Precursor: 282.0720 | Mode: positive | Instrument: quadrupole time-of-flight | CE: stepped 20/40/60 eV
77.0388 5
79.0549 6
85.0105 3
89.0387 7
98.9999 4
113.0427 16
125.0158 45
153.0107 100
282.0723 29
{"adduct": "[M+H-H2O]+", "formula": "C14H18ClNO2S", "diagnostic_ions": "125.0158 = chlorobenzyl, 77.0388 = phenyl", "smiles": "Cc1ccc(C(=O)NCC2(O)CCSCC2)cc1Cl"}
